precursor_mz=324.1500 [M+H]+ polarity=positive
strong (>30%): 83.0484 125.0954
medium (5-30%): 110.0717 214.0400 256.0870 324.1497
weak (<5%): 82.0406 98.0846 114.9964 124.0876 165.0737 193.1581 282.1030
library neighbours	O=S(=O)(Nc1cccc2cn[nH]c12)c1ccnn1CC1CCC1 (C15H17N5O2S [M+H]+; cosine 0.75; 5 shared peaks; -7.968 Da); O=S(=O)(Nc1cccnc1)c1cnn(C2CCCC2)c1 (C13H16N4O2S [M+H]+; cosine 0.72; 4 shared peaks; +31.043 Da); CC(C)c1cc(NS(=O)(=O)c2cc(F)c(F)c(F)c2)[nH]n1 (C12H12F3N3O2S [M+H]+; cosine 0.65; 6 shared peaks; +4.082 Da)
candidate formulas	C14H21N5O2S (+3.5 ppm), C7H21F3N7O2P (-5.9 ppm), C9H22ClN9S (+6.1 ppm), C15H22N3O3P (+8.8 ppm); 36 CHNOPSFCl formulas within 10 ppm
formula	C14H21N5O2S
fragments	282.1030 C11H16N5O2S+, 256.0870 C9H14N5O2S+, 124.0876 C6H10N3+, 110.0717 C5H8N3+, 82.0406 C3H4N3+
name	1-(cyclobutylmethyl)-N-[1-(propan-2-yl)-1H-pyrazol-4-yl]-1H-pyrazole-5-sulfonamide
smiles	CC(C)n1cc(NS(=O)(=O)c2ccnn2CC2CCC2)cn1
instrument	Bruker timsTOF Pro 2
collision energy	20/40/60 eV combined
ccs	175.1
